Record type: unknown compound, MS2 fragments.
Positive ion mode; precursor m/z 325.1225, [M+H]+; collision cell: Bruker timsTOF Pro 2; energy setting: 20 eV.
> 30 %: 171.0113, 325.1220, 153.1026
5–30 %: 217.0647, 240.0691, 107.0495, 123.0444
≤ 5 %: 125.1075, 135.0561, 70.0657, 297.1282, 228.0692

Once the [M+H]+ adduct is accounted for, M = 325.1225 - 1.0073 = 324.1152 Da.
Mass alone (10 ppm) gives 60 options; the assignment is C15H20N2O4S, error +2.6 ppm, RDBE 7.
Given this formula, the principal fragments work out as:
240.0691 C11H14NO3S+, loss of C4H7NO
217.0647 C8H13N2O3S+, loss of C7H8O
171.0113 C7H7O3S+, loss of C8H14N2O
153.1026 C8H13N2O+, loss of C7H8O3S
135.0561 C7H7N2O+, loss of C8H14O3S
125.1075 C7H13N2+, loss of C8H8O4S
107.0495 C7H7O+, loss of C8H14N2O3S
Substructure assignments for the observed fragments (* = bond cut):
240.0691 *CCC(*)N(C)S(=O)(=O)c1ccc(OC)cc1
217.0647 *S(=O)(=O)N(C)C1CCN(CC=C)C1=O
171.0113 *S(=O)(=O)c1ccc(OC)cc1
153.1026 *N(C)C1CCN(CC=C)C1=O
Pretty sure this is COc1ccc(S(=O)(=O)N(C)C2CCN(CC=C)C2=O)cc1 - formula checks out as C15H20N2O4S.
